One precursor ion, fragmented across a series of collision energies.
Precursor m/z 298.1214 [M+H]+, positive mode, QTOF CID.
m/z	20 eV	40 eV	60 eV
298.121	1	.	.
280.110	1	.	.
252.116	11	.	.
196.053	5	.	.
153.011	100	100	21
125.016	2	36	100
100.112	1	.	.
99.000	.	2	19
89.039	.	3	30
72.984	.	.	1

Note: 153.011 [C8H6ClO+] is the top peak at low CE, replaced by 125.016 [C7H6Cl+] once the energy is high.
FORMULA: C15H20ClNO3
SMILES: Cc1cccc(C(=O)NC(CC(C)(C)C)C(=O)O)c1Cl
